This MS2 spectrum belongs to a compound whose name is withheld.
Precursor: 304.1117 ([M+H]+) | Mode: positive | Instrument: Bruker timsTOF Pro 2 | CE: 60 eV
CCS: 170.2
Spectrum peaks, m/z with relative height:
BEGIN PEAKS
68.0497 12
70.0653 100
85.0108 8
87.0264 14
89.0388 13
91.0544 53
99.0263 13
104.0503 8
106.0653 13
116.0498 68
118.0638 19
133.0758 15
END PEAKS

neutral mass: 303.1041
fragments: 133.0758 C8H9N2+, 91.0544 C7H7+, 89.0388 C7H5+, 70.0653 C4H8N+, 68.0497 C4H6N+
formula: C15H17N3O2S
groups: amide, thioether, benzene ring
smiles: C=CCNC(=O)CSCc1nc(-c2ccccc2C)no1
